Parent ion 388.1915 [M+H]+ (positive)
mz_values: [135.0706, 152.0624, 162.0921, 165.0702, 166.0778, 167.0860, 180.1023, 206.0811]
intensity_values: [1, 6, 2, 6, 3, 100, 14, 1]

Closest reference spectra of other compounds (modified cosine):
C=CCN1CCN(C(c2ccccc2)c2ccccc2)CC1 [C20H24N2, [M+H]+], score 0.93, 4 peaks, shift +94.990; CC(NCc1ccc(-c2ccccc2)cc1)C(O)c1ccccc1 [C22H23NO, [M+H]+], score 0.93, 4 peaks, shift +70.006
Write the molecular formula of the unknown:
C25H25NO3
Report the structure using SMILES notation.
c1cccc(C(CC(=O)N2CCOC(c3cccc(O)c3)C2)c2ccccc2)c1
Instrument:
Bruker timsTOF Pro 2
Which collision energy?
40 eV
Collision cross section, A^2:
197.3
